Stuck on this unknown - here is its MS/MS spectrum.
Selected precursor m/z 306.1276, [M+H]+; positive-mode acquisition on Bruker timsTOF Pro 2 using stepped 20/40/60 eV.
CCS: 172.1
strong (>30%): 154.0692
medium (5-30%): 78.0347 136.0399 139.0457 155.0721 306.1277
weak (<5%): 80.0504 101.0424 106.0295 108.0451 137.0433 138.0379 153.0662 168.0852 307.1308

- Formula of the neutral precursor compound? C15H19N3O2S
- Output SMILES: c1ccnc(OC)c1C(=O)NCCc1nc(CC)c(C)s1
- Name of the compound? N-[2-(4-ethyl-5-methyl-1,3-thiazol-2-yl)ethyl]-2-methoxypyridine-3-carboxamide
